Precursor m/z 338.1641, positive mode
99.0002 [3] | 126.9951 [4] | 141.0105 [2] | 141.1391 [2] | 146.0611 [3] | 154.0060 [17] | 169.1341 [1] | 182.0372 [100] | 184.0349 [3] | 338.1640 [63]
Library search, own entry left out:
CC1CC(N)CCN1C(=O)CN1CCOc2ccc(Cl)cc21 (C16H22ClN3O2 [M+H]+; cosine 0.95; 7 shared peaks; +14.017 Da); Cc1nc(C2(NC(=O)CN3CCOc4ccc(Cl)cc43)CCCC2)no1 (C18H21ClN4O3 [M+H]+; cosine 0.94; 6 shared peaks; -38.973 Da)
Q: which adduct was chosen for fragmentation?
[M+H]+
Write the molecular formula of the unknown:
C17H24ClN3O2
Resolved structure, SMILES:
CNCC1CCCN(C(=O)CN2CCOc3ccc(Cl)cc32)C1
Instrument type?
Bruker timsTOF Pro 2
Which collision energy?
20/40/60 eV combined
